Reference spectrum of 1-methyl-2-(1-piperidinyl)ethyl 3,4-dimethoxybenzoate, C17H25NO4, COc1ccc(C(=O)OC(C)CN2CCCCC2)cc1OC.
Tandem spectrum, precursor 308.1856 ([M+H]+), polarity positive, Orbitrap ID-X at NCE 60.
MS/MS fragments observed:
dominant, over 30% | 126.127 [C8H16N+], 165.054 [C9H9O3+]
intermediate, 5 to 30% | 55.054 [C4H7+], 58.065 [C3H8N+], 69.070 [C5H9+], 70.065 [C4H8N+], 84.080 [C5H10N+], 137.059 [C8H9O2+], 155.070 [C8H11O3+]
minor, up to 5% | 72.080 [C4H10N+], 98.096 [C6H12N+], 124.112 [C8H14N+]
